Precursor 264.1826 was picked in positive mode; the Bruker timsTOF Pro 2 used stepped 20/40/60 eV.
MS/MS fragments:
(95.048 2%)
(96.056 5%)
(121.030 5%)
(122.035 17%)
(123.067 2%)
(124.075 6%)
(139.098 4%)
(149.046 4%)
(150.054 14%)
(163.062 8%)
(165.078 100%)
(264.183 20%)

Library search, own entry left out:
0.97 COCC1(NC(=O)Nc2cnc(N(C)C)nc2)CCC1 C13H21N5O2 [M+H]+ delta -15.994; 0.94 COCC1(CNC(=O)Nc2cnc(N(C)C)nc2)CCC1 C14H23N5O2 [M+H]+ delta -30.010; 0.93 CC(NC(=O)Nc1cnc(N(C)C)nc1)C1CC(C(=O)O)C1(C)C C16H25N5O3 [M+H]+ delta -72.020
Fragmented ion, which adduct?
[M+H]+
Neutral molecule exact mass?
263.1746
Deduce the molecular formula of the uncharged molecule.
C13H21N5O
What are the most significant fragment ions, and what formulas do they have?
165.078 C7H9N4O+; 163.062 C7H7N4O+; 150.054 C6H6N4O+; 149.046 C6H5N4O+; 139.098 C6H11N4+; 124.075 C7H10NO+; 122.035 C5H4N3O+; 96.056 C4H6N3+
Structure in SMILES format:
CC(NC(=O)Nc1cnc(N(C)C)nc1)C1CCC1
